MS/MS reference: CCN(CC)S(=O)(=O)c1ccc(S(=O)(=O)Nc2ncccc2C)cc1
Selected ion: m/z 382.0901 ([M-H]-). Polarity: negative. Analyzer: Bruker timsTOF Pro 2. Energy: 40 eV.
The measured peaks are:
strong (>30%): 182.085
medium (5-30%): 198.081 318.129 246.047 [C12H10N2O2S-]
CCS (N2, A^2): 186.9
